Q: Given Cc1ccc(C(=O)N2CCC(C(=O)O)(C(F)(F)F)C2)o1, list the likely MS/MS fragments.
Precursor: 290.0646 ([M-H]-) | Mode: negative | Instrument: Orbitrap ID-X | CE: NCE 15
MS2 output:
ABUNDANT: m/z 226.0682
LESS ABUNDANT: m/z 246.0744 62.9883
LOW ABUNDANCE: m/z 290.0644 206.0618
